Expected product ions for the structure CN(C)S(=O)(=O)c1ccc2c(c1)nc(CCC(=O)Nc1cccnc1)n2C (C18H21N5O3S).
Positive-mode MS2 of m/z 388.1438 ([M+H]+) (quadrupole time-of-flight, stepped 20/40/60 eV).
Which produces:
95.061 16 C5H7N2+
145.076 14 C9H9N2+
158.084 48 C10H10N2+
161.071 13
185.071 18 C11H9N2O+
186.079 66
294.091 83 C13H16N3O3S+
388.144 100 C18H22N5O3S+
CCS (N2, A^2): 179.1
